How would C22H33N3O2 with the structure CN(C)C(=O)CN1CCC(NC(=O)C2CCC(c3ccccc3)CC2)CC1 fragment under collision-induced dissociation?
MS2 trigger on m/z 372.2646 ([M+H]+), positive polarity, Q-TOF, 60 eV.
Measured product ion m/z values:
256.170:7 159.117:4 117.070:11 113.108:3 105.070:2 96.081:10 91.055:100 81.070:12 79.054:3 70.065:17
Collision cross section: 205.1
